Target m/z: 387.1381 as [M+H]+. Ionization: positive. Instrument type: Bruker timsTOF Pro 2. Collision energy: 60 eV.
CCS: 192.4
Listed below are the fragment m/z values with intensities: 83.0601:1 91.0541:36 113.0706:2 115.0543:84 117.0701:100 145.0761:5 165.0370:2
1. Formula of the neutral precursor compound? C20H22N2O4S
2. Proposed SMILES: O=C(Oc1ccccc1)N1CCN(S(=O)(=O)c2ccc3c(c2)CCC3)CC1
